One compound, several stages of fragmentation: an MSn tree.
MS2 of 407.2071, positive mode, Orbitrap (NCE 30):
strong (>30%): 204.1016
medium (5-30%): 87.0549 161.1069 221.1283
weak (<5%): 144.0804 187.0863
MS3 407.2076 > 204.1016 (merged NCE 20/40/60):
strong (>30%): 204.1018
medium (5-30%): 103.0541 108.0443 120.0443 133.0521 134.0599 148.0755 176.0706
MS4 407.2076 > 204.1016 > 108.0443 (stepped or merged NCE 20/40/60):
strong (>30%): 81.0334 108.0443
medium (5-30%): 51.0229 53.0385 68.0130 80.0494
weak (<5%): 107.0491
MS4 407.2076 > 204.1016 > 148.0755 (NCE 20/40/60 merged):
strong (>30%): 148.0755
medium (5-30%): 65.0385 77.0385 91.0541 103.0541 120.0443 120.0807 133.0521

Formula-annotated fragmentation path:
C23H27N4O3+ -(C11H13N3O)-> C12H14NO2+ -(C6H8O)-> C6H6NO+
C23H27N4O3+ -(C11H13N3O)-> C12H14NO2+ -(C3H4O)-> C9H10NO+
adduct	[M+H]+
formula	C23H26N4O3
smiles	CCOc1ccc(N2CC(NC(=O)NCCn3ccc4ccccc43)CC2=O)cc1
